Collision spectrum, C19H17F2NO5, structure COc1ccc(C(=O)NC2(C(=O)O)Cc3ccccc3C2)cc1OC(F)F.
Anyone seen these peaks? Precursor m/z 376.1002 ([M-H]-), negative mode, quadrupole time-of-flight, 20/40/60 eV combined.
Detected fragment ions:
{115.0554, 13}
{130.0660, 4}
{158.0184, 8}
{158.0620, 9}
{159.0464, 8}
{166.0507, 3}
{186.0133, 3}
{216.0486, 18}
{267.0908, 8}
{282.1138, 6}
{287.0769, 2}
{315.0809, 3}
{316.0803, 3}
{330.0959, 6}
{332.1116, 61}
{376.1010, 100}
CCS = 194.2
